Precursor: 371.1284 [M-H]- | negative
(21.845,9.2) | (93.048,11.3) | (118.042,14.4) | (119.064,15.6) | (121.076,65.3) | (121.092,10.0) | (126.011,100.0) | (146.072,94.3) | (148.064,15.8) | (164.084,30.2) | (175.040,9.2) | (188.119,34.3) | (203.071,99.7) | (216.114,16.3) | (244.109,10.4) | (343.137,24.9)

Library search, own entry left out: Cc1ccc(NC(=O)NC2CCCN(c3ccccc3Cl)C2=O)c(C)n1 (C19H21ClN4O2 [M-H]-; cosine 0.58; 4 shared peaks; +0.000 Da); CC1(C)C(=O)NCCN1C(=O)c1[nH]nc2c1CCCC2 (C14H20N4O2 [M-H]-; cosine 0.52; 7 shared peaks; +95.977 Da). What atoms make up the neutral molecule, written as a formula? C19H21ClN4O2. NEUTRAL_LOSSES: CO (carbon monoxide) to 343.137. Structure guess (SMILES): O=C(NC1CCCN(c2ccccc2Cl)C1=O)c1[nH]nc2c1CCCC2. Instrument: Bruker timsTOF Pro 2. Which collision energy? 40 eV. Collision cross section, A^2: 203.1.
